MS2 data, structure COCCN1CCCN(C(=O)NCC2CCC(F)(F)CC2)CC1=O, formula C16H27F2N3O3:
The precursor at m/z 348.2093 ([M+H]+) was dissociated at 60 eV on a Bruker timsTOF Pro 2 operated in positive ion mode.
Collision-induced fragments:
70.066 38
72.082 9
82.066 9
84.082 6
88.076 54
102.092 100
139.087 14
141.103 36
